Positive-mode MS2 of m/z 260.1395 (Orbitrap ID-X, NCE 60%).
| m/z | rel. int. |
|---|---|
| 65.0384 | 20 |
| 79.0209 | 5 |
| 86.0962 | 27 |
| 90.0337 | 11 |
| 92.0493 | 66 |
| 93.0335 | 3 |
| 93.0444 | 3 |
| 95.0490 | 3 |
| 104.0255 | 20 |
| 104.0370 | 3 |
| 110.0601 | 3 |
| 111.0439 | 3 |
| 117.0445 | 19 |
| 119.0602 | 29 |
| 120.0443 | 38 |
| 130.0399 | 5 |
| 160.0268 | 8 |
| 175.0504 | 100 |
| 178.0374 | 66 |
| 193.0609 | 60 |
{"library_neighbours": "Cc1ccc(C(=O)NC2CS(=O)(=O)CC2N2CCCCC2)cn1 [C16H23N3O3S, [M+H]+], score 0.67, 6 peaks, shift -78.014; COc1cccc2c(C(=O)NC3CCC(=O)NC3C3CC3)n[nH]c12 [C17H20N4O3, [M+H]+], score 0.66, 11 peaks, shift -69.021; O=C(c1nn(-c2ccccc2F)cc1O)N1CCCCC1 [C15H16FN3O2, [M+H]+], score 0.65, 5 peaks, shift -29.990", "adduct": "[M+H]+", "neutral_mass": "259.1321", "formula": "C14H17N3O2", "fragments": "175.0504 C9H7N2O2+, 119.0602 C7H7N2+, 92.0493 C6H6N+", "neutral_losses": "C5H11N (piperidine) to 175.0504", "smiles": "COc1cccc2c(C(=O)N3CCCCC3)n[nH]c12"}
